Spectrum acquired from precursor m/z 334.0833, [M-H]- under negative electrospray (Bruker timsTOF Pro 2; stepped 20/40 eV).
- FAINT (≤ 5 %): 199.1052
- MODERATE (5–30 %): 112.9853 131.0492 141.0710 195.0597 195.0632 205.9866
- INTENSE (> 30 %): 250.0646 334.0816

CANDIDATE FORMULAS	C15H17ClF3NO2 (+1.7 ppm), C11H10FN9O3 (+4.5 ppm), C10H18ClN7O2S (-7.6 ppm); 81 CHNOPSFCl formulas within 10 ppm
FORMULA	C15H17ClF3NO2
SMILES	c1ccc(Cl)c(C2(CNC(=O)CC(F)(F)F)CCOCC2)c1
